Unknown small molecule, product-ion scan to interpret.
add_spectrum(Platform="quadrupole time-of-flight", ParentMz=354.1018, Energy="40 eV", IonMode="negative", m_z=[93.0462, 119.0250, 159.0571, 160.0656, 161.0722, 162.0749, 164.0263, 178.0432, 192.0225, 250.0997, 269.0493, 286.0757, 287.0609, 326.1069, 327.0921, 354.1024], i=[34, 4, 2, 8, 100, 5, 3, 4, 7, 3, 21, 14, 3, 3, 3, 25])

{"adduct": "[M-H]-", "formula": "C19H18ClN3O2", "smiles": "O=C(Nc1cc(C(=O)N2CCc3c(Cl)cccc3C2)ccn1)C1CC1"}
